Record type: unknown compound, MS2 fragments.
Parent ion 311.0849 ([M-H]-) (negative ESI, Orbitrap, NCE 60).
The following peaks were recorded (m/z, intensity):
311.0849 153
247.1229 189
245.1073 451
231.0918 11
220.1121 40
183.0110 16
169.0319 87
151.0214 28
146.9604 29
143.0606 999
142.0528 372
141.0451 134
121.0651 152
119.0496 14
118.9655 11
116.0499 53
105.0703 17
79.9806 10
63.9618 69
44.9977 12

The [M-H]- assignment implies a neutral mass of 311.0849 + 1.0073 = 312.0922 Da.
Note: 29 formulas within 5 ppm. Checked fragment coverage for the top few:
C14H14F2N2O4 0.0 ppm, 65%
C10H13FN8OS +1.5 ppm, 66%
C8H15F2N6O3P +3.3 ppm, 69%
C17H16N2O2S -3.4 ppm, 98%
C8H18FN6O2PS -3.8 ppm, 98%
Coverage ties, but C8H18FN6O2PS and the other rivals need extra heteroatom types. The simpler C17H16N2O2S is right (-3.4 ppm; RDBE 11).
Identify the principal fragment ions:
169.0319 C8H9O2S-, loss of C9H6N2
143.0606 C9H7N2-, loss of C8H8O2S
142.0528 C9H6N2-, loss of C8H9O2S
141.0451 C9H5N2-, loss of C8H10O2S
63.9618 O2S-, loss of C17H15N2
Fragments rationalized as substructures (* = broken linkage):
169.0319 *S(=O)(=O)c1ccc(C)c(C)c1
143.0606 *Nc1cnc2ccccc2c1
142.0528 *Nc1cnc2ccccc2c1
141.0451 *Nc1cnc2ccccc2c1
The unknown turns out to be 3,4-dimethyl-N-(3-quinolinyl)benzenesulfonamide; its formula is C17H16N2O2S and its SMILES is n1cc(NS(=O)(=O)c2ccc(C)c(C)c2)cc2ccccc12.
